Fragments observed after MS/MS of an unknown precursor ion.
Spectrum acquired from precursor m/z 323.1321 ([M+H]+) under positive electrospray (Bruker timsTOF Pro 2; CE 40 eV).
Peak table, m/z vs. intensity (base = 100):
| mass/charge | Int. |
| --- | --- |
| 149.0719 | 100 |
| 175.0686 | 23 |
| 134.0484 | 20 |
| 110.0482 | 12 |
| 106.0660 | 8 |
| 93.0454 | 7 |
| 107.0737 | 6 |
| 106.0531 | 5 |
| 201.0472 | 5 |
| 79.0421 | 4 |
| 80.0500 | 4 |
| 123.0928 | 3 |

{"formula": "C15H16F2N4O2", "smiles": "c1cc(C(C)NC(=O)Nc2cccc(OCC(F)F)n2)ccn1"}
